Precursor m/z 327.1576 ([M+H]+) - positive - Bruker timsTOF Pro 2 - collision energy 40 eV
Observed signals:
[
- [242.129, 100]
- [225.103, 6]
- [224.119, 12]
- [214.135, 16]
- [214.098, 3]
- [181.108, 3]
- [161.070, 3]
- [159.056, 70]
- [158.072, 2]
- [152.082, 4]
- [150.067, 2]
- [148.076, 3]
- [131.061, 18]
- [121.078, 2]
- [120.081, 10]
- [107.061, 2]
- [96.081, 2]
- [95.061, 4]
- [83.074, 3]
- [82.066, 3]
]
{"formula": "C16H18N6O2", "smiles": "O=c1nc(C2CCCCN2Cc2cc(=O)n3ccccc3n2)[nH][nH]1"}
